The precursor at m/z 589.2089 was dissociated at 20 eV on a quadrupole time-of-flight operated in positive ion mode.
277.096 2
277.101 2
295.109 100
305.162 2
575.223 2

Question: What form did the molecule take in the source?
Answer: [2M+H]+
Question: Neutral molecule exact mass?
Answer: 294.1004
Question: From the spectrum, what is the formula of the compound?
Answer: C17H14N2O3
Question: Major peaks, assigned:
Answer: 295.109 C17H15N2O3+
Question: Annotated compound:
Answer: 3-{[(1H-indol-5-yl)formamido]methyl}benzoic acid
Question: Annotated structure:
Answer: O=C(O)c1cccc(CNC(=O)c2ccc3[nH]ccc3c2)c1
